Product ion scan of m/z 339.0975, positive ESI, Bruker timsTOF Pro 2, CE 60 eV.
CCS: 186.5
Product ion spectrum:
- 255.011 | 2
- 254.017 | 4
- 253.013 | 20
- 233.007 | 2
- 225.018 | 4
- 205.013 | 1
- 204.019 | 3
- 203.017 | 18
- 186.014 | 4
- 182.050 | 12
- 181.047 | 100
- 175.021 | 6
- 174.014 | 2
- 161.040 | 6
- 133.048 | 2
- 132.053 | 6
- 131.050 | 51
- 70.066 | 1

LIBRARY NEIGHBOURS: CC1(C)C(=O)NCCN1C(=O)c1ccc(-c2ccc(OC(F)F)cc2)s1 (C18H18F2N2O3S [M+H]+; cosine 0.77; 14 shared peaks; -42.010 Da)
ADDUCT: [M+H]+
NEUTRAL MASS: 338.0901
FORMULA: C16H16F2N2O2S
FRAGMENTS: 253.013 C12H7F2O2S+; 203.017 C11H7O2S+; 175.021 C10H7OS+
SMILES: O=C(NC1CCNC1)c1ccc(-c2ccc(OC(F)F)cc2)s1
